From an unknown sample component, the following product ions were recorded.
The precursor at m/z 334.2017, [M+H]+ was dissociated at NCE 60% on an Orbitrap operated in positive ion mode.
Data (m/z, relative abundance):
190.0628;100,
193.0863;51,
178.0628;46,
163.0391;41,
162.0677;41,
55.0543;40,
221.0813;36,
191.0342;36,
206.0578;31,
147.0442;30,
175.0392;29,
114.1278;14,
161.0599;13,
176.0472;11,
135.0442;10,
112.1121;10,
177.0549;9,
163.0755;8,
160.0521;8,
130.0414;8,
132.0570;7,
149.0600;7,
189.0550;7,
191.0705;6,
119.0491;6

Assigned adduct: [M+H]+. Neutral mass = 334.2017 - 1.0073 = 333.1944 Da.
Entry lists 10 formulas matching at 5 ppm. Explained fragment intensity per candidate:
C19H27NO4 +1.2 ppm, 100%
C17H29F2NOS +1.9 ppm, 77%
C14H28ClN5O2 +3.8 ppm, 53%
C13H28N5O3P +4.3 ppm, 38%
The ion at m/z 162.0677 discriminates the candidates: C19H27NO4 gives C10H10O2+, while C17H29F2NOS offers no subformula.
The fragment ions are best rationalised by C19H27NO4 (delta +1.2 ppm, RDBE 7).
So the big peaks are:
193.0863 C11H13O3+, loss of C8H15NO
190.0628 C11H10O3+, loss of C8H18NO
178.0628 C10H10O3+, loss of C9H18NO
163.0391 C9H7O3+, loss of C10H21NO; caffeoyl acylium
162.0677 C10H10O2+, loss of C9H18NO2
Parts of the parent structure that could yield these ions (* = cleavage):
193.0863 *C=Cc1cc(OC)c(OC)c(OC)c1
Which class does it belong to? Phenylpropanoids and polyketides / Cinnamic acids and derivatives
Here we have Cinoctramide, C19H27NO4, whose SMILES is COc1cc(C=CC(=O)N2CCCCCCC2)cc(OC)c1OC.
